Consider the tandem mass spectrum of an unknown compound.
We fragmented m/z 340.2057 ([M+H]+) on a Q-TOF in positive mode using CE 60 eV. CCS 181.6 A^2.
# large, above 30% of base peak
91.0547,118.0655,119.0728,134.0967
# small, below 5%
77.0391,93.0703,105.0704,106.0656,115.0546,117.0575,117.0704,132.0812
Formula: C17H29N3O2S
Name: N-(1-{[2-(dimethylamino)phenyl]methyl}piperidin-4-yl)propane-1-sulfonamide
Smiles: CCCS(=O)(=O)NC1CCN(Cc2ccccc2N(C)C)CC1
